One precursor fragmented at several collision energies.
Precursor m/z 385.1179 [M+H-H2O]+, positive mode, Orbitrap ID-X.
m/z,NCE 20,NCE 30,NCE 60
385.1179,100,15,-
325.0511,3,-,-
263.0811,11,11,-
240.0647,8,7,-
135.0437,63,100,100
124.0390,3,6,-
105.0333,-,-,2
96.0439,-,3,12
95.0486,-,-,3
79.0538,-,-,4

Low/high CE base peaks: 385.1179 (C23H17N2O4+) / 135.0437 (C8H7O2+).
{"formula": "C23H18N2O5", "smiles": "O=C(CC1(O)C(=O)N(Cc2ccc3c(c2)OCO3)c2ccccc21)c1ccccn1"}
